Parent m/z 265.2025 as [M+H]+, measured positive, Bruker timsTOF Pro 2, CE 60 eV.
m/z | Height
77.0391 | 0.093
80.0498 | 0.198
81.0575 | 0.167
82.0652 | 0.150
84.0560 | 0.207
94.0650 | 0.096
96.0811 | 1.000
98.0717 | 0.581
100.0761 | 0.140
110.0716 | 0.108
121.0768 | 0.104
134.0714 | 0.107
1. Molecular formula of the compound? C14H24N4O
2. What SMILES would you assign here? CC(C)=CCN1CCCC(O)(Cc2nncn2C)C1
